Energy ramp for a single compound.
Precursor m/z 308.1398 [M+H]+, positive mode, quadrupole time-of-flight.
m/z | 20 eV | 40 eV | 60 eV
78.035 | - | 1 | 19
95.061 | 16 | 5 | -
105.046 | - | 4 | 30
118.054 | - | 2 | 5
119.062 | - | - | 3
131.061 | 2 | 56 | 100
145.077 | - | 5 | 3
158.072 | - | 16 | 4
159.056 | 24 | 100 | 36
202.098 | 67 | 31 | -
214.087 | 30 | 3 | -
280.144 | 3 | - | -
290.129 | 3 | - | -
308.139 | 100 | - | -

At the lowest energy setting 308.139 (C18H18N3O2+) is the base peak; at the highest, 131.061 (C8H7N2+) is.
FORMULA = C18H17N3O2
SMILES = c1ccn2c(=O)cc(CN3CCOc4ccccc4C3)nc2c1
